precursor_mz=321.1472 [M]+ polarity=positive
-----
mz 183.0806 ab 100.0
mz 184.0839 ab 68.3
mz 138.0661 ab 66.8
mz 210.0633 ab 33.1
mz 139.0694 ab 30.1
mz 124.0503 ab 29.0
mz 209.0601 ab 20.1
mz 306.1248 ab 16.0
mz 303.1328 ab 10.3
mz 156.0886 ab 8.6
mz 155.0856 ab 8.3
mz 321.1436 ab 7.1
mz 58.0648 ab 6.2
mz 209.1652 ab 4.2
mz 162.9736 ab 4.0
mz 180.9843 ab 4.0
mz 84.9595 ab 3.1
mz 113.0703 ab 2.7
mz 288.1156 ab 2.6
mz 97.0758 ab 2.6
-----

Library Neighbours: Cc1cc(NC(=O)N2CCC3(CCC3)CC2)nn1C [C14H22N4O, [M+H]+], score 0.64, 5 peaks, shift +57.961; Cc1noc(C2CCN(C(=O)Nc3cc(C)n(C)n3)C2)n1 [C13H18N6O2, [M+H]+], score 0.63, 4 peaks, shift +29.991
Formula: C19H19N3O2
Fragments: 306.1248 C18H16N3O2+; 183.0806 C13H11O+; 155.0856 C12H11+; 138.0661 C6H8N3O+; 124.0503 C5H6N3O+; 58.0648 C3H8N+
Smiles: CNC(C)Cc1noc(-c2oc3c(ccc4ccccc43)c2C)n1
Instrument: Orbitrap ID-X
Collision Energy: 30% (normalized)
